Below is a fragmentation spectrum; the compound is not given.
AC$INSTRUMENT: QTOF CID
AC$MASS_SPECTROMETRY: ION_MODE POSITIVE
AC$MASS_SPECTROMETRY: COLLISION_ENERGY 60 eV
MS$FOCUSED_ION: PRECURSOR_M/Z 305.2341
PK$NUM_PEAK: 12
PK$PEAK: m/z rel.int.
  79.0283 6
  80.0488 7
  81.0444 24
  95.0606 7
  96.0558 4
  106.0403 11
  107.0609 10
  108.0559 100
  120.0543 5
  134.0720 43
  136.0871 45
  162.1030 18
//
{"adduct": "[M+H]+", "formula": "C17H28N4O", "smiles": "C1CN(c2cccnn2)CCCN1CC(O)C1CCCCC1"}
